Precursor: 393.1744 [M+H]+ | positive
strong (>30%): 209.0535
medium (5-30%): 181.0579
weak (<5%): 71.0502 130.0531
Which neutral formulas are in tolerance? C19H22F2N4O3 (+2.9 ppm), C15H26F5N2O2P (+4.9 ppm), C13H31Cl2FN6S (-5.3 ppm); 115 CHNOPSFCl formulas within 10 ppm. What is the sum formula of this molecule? C19H22F2N4O3. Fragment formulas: 209.0535 C10H7F2N2O+, 181.0579 C9H7F2N2+. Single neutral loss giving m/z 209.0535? C9H16N2O2. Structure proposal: N1(C(=O)C2CCCO2)CCN(C(=O)c2ccc3c(c2)nc(C(F)F)n3C)CC1. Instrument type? Bruker timsTOF Pro 2. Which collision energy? 40 eV. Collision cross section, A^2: 197.4.
